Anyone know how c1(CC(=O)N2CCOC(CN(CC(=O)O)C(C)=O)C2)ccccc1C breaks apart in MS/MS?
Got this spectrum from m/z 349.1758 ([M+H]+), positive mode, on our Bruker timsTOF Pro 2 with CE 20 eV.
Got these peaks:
ABUNDANT, >30% at m/z 217.119 [C9H17N2O4+] 307.166 [C16H23N2O4+] 349.176 [C18H25N2O5+].
LESS ABUNDANT, 5-30% at m/z 100.076 [C5H10NO+] 175.109 [C7H15N2O3+] 199.108 [C9H15N2O3+] 261.160 [C15H21N2O2+] 331.166 [C18H23N2O4+].
LOW ABUNDANCE, <5% at m/z 114.055 [C5H8NO2+] 171.113 [C8H15N2O2+] 176.107 [C11H14NO+] 303.171 [C17H23N2O3+].
CCS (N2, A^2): 179.5
